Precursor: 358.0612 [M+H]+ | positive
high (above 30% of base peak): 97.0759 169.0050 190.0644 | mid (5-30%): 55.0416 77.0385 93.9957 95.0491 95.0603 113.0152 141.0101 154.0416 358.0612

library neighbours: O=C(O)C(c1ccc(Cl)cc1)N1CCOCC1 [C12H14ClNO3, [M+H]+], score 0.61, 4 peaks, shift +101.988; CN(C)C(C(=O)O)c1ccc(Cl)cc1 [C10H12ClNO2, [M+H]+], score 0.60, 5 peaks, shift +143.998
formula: C14H16ClN3O4S
fragments: 190.0644 C6H12N3O2S+; 169.0050 C8H6ClO2+; 154.0416 C8H9ClN+; 141.0101 C7H6ClO+; 97.0759 C5H9N2+; 95.0603 C5H7N2+; 93.9957 CH4NO2S+; 77.0385 C6H5+
rdbe: 8
groups: carboxylic acid, sulfonamide, benzene ring, pyrazole, aryl chloride
smiles: Cc1cnn(C)c1S(=O)(=O)N(C)C(C(=O)O)c1ccccc1Cl
instrument: Orbitrap ID-X, MSn scans merged into one pseudo-MS2
collision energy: NCE 20/30/40/60 merged
